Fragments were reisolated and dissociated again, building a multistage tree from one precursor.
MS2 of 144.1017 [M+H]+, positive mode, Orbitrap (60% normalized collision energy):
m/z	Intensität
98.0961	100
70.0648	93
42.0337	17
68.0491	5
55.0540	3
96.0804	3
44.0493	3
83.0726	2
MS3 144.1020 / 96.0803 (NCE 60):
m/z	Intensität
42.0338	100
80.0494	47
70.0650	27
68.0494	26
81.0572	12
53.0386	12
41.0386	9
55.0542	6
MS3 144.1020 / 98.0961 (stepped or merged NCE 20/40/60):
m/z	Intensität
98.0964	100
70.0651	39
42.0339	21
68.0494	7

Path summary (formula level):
C7H14NO2+, minus CH4O2 gives C6H10N+
C7H14NO2+, minus CH2O2 gives C6H12N+
FORMULA	C7H13NO2
NP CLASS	Alkaloids / Ornithine alkaloids / Pyrrolidine alkaloids
NAME	1-Methylpiperidine-2-carboxylic acid
SMILES	CN1CCCCC1C(=O)O
